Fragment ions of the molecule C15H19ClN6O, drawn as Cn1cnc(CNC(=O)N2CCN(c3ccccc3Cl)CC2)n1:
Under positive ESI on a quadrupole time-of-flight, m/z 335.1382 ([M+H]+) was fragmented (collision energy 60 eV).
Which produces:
m/z	RA %	label
69.0457	18	C3H5N2+
77.0395	6	C6H5+
91.0550	18
96.0564	85	C4H6N3+
111.0006	14	C6H4Cl+
117.0581	20	C8H7N+
118.0658	94	C8H8N+
119.0733	73	C8H9N+
125.0156	6	C7H6Cl+
127.0184	6
132.0811	6	C9H10N+
138.0112	28	C7H5ClN+
140.0271	14	C7H7ClN+
152.0267	7	C8H7ClN+
154.0424	100	C8H9ClN+
181.0533	9	C9H10ClN2+
